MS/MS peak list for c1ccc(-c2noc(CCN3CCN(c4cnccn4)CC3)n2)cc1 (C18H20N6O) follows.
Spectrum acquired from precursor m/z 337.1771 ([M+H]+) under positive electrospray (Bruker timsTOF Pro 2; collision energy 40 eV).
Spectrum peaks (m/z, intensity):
[
mz[82.0667]=13
mz[98.0849]=4
mz[120.0560]=4
mz[122.0721]=56
mz[134.0720]=7
mz[146.0720]=7
mz[147.0693]=3
mz[148.0876]=93
mz[162.0908]=26
mz[177.1143]=100
]
Collision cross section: 184.6
